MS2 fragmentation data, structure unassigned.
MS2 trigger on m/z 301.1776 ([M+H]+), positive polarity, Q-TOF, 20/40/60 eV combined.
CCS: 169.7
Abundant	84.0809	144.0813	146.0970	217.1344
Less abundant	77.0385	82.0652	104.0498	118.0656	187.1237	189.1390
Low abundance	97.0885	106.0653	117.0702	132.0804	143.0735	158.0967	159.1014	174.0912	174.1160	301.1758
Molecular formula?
C15H20N6O
Enter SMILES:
CN(Cc1nnnn1C)C1CCCN(c2ccccc2)C1=O
